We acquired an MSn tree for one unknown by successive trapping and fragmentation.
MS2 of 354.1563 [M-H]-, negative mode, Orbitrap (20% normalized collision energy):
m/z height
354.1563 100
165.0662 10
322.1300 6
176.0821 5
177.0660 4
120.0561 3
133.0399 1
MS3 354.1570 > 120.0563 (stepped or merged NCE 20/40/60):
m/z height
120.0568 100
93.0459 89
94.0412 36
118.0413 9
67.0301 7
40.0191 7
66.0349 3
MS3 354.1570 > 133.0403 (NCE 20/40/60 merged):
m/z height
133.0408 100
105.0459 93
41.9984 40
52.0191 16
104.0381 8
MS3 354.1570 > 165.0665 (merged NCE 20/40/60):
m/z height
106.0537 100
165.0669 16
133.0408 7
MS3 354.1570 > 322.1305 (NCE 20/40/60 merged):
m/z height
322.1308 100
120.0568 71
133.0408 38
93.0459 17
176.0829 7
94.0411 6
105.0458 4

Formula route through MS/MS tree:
C18H20N5O3- -(C12H14N2O3)-> C6H6N3-
C18H20N5O3- -(C11H15N3O2)-> C7H5N2O-
C18H20N5O3- -(C10H11N3O)-> C8H9N2O2-
C18H20N5O3- -(CH4O)-> C17H16N5O2-
1. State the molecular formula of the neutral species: C18H21N5O3
2. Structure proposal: COC(=O)Nc1ccc(NC(=O)C2CCCN(c3cnccn3)C2)cc1
